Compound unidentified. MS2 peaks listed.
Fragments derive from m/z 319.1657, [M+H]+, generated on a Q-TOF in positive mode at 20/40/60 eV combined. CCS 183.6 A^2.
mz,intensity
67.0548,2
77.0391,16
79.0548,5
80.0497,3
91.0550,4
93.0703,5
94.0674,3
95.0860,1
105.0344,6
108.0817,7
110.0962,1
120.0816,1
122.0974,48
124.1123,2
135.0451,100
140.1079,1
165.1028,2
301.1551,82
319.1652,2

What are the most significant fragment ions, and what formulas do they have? 301.1551 C17H21N2O3+, 135.0451 C8H7O2+, 122.0974 C8H12N+, 108.0817 C7H10N+, 77.0391 C6H5+. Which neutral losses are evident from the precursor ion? H2O (water) to 301.1551. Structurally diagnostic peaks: 135.0451 = methylenedioxybenzyl or methoxybenzoyl; 91.0550 = benzyl/tropylium; 77.0391 = phenyl. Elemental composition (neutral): C17H22N2O4. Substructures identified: amide, alcohol, tertiary amine, benzene ring, pyrrolidine. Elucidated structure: O=C(CN1CCC(O)(C2CC2)C1)NCc1ccc2c(c1)OCO2.
